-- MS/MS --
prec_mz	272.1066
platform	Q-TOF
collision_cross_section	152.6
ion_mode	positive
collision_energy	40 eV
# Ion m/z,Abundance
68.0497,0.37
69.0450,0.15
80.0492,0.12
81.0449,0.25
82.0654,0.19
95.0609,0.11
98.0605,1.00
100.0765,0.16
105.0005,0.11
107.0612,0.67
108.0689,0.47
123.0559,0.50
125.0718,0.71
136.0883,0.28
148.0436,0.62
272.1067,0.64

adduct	[M+H]+
formula	C11H17N3O3S
smiles	O=S(=O)(C1CC1)N1CCOC(Cn2cccn2)C1
